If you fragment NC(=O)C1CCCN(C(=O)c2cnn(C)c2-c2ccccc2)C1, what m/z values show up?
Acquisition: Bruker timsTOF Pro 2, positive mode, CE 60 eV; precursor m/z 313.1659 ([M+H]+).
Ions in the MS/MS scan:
MZ: 77.0387 89.0385 116.0498 118.0655 128.0619 130.0654 142.0526 185.0711
relative abundance: 11.0 11.6 17.5 10.5 13.4 11.0 11.4 100.0
assignment: [C6H5+] - - - - - [C9H6N2+] [C11H9N2O+]
